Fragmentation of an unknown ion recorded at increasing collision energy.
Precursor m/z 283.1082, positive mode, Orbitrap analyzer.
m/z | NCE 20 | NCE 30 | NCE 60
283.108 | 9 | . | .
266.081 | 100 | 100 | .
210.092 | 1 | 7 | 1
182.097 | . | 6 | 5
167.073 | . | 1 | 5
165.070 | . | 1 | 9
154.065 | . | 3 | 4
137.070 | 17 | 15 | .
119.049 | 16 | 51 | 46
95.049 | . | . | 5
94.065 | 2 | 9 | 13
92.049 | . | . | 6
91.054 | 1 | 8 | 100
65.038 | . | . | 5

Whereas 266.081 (C16H12NO3+) is the most intense fragment under gentle conditions, 91.054 (C7H7+) prevails under harsh ones.
Adduct	[M+H]+
Formula	C16H14N2O3
Smiles	NC(=O)c1cccc(NC(=O)C2COc3ccccc32)c1
